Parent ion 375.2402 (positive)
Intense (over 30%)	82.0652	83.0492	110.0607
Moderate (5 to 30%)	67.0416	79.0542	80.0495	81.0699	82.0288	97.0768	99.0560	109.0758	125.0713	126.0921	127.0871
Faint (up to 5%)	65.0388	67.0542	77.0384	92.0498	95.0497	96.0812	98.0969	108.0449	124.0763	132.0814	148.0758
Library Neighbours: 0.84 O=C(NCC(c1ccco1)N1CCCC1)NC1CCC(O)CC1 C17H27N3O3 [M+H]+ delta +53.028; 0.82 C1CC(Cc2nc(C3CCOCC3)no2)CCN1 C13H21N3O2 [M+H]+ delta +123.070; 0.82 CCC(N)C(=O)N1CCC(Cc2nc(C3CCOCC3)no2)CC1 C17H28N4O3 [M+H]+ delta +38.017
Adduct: [M+H]+
Candidate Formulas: C20H30N4O3 (+3.0 ppm), C15H31ClN8O (+5.3 ppm), C15H28F2N8O (-6.7 ppm), C13H27FN10O2 (+7.1 ppm); 31 CHNOPSFCl formulas within 10 ppm
Formula: C20H30N4O3
Smiles: O=C(NC1C2CCCC21)N1CCC(Cc2nc(C3CCOCC3)no2)CC1
Instrument: Bruker timsTOF Pro 2
Collision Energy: 60 eV
Ccs: 185.1
